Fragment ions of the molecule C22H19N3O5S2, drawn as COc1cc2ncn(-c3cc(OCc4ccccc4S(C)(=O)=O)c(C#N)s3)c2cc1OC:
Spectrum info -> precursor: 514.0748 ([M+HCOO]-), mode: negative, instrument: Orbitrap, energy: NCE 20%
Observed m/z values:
peaks = {300.043: (100, "C14H10N3O3S-"), 44.998: 71, 284.049: (19, "C14H10N3O2S-"), 183.011: (6, "C8H7O3S-"), 168.996: (6, "C7H5O3S-"), 105.975: (4, "C5NS-")}
